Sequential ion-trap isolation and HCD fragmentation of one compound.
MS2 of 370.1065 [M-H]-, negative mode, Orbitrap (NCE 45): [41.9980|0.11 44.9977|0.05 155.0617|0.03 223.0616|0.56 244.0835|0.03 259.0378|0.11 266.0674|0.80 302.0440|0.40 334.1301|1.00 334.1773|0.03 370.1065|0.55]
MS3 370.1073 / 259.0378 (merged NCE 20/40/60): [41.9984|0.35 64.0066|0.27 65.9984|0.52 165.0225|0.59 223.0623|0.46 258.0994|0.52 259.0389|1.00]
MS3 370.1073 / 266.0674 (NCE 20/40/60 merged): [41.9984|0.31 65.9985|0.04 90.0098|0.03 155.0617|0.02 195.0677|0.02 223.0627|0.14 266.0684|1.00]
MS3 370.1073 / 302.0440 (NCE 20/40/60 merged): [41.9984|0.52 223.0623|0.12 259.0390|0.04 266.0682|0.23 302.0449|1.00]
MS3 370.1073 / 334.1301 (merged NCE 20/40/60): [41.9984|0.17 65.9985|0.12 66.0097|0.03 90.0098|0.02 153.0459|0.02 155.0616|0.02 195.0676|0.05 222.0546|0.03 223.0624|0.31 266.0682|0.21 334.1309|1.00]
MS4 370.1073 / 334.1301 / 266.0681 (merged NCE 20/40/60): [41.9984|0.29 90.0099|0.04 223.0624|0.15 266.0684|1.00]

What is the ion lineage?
C18H17ClN5O2-, minus C5H9Cl gives C13H8N5O2-
C18H17ClN5O2-, minus C5H8 gives C13H9ClN5O2-
C18H17ClN5O2-, minus ClH gives C18H16N5O2-, minus C5H8 gives C13H8N5O2-
Question: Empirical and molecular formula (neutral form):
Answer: C18H18ClN5O2
Question: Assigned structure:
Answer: O=c1[nH]c2nc(NCc3ccccc3Cl)ncc2c(=O)n1C1CCCC1
Question: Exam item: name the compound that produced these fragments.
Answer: 7-[(2-chlorobenzyl)amino]-3-cyclopentylpyrimido[4,5-d]pyrimidine-2,4(1H,3H)-dione
